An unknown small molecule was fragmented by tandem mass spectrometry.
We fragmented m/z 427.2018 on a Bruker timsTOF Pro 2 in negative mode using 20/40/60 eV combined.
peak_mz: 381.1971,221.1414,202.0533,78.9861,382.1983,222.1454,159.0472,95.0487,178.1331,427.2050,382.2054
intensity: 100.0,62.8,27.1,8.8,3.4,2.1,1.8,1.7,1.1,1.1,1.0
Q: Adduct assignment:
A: [M+HCOO]-
Q: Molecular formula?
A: C18H30N4O3S
Q: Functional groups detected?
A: sulfone, urea, pyrazole
Q: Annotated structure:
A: Cc1cc(NC(=O)NC2CCCCC2S(C)(=O)=O)nn1C1CCCCC1
